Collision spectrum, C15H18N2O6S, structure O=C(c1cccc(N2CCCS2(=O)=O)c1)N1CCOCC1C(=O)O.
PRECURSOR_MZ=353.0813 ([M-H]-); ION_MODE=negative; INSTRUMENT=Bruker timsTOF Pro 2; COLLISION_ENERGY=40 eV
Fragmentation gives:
```text
(63.962,6)
(90.985,3)
(132.083,3)
(148.040,8)
(196.044,32)
(240.033,100)
```
